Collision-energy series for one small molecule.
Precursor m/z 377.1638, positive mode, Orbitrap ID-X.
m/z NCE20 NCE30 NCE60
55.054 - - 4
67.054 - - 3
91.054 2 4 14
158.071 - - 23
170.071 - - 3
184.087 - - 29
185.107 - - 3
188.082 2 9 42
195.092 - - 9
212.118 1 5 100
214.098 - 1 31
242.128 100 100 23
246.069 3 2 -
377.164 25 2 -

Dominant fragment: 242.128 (C14H16N3O+) at low energy, 212.118 (C13H14N3+) at high energy.
adduct	[M+H]+
fragments	242.128 C14H16N3O+; 214.098 C12H12N3O+; 212.118 C13H14N3+; 188.082 C10H10N3O+; 184.087 C11H10N3+; 158.071 C9H8N3+
formula	C18H24N4O3S
smiles	CN(C1CCCN(c2nc3c(cc2C#N)COCC3)C1)S(=O)(=O)C1CC1
